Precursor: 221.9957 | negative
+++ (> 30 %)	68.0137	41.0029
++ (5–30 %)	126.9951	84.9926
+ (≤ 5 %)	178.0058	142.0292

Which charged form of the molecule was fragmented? [M-H]-. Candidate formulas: C5H7Cl2N5O (+0.9 ppm), C6H4F3N3OS (+1.2 ppm), C9H6NO4P (-2.1 ppm), C10H6ClNO3 (-2.9 ppm); 7 CHNOPSFCl formulas within 5 ppm. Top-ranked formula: C10H6ClNO3. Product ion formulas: 178.0058 C9H5ClNO-, 142.0292 C9H4NO-, 68.0137 C3H2NO-. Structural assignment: O=C(O)c1conc1-c1ccc(Cl)cc1. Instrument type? Orbitrap ID-X. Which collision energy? NCE 20%.
